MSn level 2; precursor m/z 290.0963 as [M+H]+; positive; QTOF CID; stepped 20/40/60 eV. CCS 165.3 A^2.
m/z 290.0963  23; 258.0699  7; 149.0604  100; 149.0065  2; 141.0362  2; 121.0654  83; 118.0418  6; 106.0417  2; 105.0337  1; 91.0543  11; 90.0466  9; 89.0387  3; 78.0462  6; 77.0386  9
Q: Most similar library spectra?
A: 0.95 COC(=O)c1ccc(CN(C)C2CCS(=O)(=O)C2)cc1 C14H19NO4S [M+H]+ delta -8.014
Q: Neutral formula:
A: C14H15N3O2S
Q: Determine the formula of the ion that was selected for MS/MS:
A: C14H16N3O2S+
Q: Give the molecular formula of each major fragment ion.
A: 149.0604 C9H9O2+; 121.0654 C8H9O+; 91.0543 C7H7+; 90.0466 C7H6+; 77.0386 C6H5+
Q: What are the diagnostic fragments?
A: 91.0543 = benzyl/tropylium; 77.0386 = phenyl
Q: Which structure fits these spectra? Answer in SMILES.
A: COC(=O)c1ccc(CSc2nnc(C3CC3)[nH]2)cc1
Q: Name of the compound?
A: methyl 4-{[(5-cyclopropyl-4H-1,2,4-triazol-3-yl)sulfanyl]methyl}benzoate
